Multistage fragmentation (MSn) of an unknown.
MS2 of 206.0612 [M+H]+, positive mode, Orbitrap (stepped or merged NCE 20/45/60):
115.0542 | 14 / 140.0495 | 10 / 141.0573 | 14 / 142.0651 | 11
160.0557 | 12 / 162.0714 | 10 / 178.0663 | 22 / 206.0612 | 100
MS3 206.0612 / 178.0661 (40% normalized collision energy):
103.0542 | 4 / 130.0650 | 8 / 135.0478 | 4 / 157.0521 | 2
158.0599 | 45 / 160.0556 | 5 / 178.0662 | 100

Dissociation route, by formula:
C11H9FNO2+, minus CO gives C10H9FNO+
formula	C11H8FNO2
smiles	Cc1cc(F)c2ncc(C(=O)O)cc2c1
